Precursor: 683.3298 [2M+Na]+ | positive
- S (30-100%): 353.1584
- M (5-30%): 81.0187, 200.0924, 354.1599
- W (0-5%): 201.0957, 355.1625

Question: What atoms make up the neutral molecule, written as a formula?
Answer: C17H22N4O3
Question: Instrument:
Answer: Bruker timsTOF Pro 2
Question: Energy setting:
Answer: 60 eV
Question: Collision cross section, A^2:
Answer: 269.1
